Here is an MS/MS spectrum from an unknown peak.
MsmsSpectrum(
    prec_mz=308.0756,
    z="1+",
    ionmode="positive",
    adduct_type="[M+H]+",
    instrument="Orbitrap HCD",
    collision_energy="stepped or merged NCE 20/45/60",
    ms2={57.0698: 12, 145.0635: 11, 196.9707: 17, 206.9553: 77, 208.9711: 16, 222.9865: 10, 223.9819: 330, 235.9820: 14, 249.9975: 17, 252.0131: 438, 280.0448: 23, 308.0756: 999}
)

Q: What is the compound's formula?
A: C14H18BrN3
Q: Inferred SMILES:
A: C(CCC)N(CC)c1ncnc2ccc(Br)cc12
Q: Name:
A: 6-bromo-N-butyl-N-ethylquinazolin-4-amine
